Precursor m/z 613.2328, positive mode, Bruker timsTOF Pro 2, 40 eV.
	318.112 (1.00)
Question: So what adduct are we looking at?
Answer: [2M+Na]+
Question: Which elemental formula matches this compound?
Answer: C15H18FNO4
Question: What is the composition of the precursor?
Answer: C30H36F2N2NaO8+
